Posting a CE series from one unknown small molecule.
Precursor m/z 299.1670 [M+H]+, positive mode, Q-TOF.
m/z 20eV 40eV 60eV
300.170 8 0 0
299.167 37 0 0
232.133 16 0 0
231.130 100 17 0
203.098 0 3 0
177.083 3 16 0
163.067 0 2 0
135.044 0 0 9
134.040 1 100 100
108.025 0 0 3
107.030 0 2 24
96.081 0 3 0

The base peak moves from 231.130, C14H16FN2+, at the lowest energy to 134.040, C8H5FN+, at the highest.
Interpreted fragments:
231.130 C14H16FN2+; 177.083 C10H10FN2+; 134.040 C8H5FN+; 107.030 C7H4F+
Q: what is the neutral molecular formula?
C17H19FN4
Any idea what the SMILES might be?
N#Cc1cc(F)ccc1CN1CCCCC1Cn1cccn1
